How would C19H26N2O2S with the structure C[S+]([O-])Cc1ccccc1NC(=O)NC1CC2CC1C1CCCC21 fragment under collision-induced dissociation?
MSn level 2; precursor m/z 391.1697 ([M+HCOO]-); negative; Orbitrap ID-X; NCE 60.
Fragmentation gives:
# MZ|height|Annotation
281.167|5.0|C18H21N2O-
153.026|4.1|C7H7NOS-
122.061|17.1|C7H8NO-
120.046|25.8|C7H6NO-
116.051|13.5|C8H6N-
107.038|11.3|C6H5NO-
106.066|44.2|C7H8N-
105.059|13.1|C7H7N-
92.051|10.8|C6H6N-
79.957|9.6|O3S-
76.970|9.9|
63.962|11.6|
62.991|5.1|CH3OS-
60.975|15.1|CHOS-
48.975|26.4|HOS-
44.998|100.0|
